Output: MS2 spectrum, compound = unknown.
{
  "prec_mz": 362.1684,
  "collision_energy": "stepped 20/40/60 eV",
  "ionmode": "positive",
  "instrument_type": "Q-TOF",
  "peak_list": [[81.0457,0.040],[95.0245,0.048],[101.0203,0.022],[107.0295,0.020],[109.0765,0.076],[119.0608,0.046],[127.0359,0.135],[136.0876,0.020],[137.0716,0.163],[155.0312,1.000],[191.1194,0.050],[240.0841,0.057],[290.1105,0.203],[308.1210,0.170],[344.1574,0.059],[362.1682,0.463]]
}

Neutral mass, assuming [M+H]+: 362.1684 - 1.0073 = 361.1611 Da.
Of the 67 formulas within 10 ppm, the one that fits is C19H21F2N3O2 (+2.6 ppm, RDBE 10).
Identify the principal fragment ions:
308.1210 C15H16F2N3O2+, loss of C4H6
290.1105 C15H14F2N3O+, loss of C4H8O
155.0312 C8H5F2O+, loss of C11H17N3O
127.0359 C7H5F2+, loss of C12H17N3O2
109.0765 C6H9N2+, loss of C13H13F2NO2
Bond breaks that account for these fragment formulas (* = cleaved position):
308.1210 *n1nccc1C1OCCC1NC(=O)c1c(F)ccc(C)c1F
155.0312 *C(=O)c1c(F)ccc(C)c1F
127.0359 *c1c(F)ccc(C)c1F
Identified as Cc1ccc(F)c(C(=O)NC2CCOC2c2ccnn2CC2CC2)c1F (molecular formula C19H21F2N3O2).
